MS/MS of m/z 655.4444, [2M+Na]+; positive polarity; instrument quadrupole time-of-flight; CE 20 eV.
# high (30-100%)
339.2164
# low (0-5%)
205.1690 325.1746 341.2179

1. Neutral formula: C18H28N4O
2. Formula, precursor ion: C36H56N8NaO2+
3. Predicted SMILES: O=C(NCc1ccccn1)NC1CCN(C2CCCCC2)CC1
4. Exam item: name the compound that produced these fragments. 1-(1-cyclohexylpiperidin-4-yl)-3-[(pyridin-2-yl)methyl]urea
